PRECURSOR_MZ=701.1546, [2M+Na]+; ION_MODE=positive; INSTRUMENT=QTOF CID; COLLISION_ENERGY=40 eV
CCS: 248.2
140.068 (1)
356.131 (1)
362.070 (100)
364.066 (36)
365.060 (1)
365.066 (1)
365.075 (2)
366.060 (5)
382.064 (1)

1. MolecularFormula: C15H18ClN3O2S
2. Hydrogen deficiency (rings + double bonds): 8
3. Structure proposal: Cc1c(C2CCCN2S(=O)(=O)c2ccc(Cl)cc2)cnn1C
